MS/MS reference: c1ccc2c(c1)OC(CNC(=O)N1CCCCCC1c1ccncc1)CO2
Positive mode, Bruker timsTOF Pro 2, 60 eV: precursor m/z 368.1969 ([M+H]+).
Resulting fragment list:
Abundant, >30%	175.1235
Less abundant, 5-30%	80.0497, 93.0575, 96.0812, 106.0656, 130.0655, 147.0942
Collision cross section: 186.6
